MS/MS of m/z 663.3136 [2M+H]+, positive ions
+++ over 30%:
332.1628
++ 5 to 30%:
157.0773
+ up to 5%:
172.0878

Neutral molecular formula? C18H17N7. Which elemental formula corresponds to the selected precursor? C36H35N14+. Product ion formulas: 332.1628 C18H18N7+, 157.0773 C10H9N2+. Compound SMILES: c1cnn(-c2ccc(CNc3ccc4nnc(C5CC5)n4n3)cc2)c1. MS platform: Bruker timsTOF Pro 2. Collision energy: 20/40/60 eV combined.
